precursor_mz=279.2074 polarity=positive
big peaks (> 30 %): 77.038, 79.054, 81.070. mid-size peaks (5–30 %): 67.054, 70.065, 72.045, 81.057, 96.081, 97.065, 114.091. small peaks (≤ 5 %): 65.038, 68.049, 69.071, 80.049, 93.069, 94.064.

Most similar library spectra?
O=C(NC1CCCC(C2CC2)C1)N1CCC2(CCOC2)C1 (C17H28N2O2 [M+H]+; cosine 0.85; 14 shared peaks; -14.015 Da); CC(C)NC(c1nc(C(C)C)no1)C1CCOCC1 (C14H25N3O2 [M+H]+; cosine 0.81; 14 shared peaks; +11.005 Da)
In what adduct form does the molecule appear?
[M+H]+
Possible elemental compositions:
C9H26N8S (0.0 ppm), C16H26N2O2 (+2.5 ppm), C14H31O3P (-3.4 ppm), C11H27ClN6 (+5.6 ppm), C9H23FN8O (+8.0 ppm); 8 CHNOPSFCl formulas within 10 ppm
Provide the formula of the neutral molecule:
C16H26N2O2
Report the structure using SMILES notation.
O=C(NC1CCCC(C2CC2)C1)NC1CC2CCC1O2
What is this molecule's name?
1-(3-cyclopropylcyclohexyl)-3-{7-oxabicyclo[2.2.1]heptan-2-yl}urea
Instrument:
Bruker timsTOF Pro 2
Which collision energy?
60 eV
CCS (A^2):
171.4
